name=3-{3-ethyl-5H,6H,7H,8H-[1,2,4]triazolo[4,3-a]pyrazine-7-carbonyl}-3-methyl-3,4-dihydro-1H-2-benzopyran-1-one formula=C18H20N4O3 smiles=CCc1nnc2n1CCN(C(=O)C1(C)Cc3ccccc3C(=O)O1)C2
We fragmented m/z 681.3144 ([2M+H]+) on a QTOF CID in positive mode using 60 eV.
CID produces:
strong (>30%): 341.160 [C18H21N4O3+]
medium (5-30%): 145.065 [C10H9O+] 153.113 [C7H13N4+] 179.093 [C8H11N4O+] 214.087 [C13H12NO2+]
weak (<5%): 161.060 [C10H9O2+] 295.156 [C17H19N4O+]
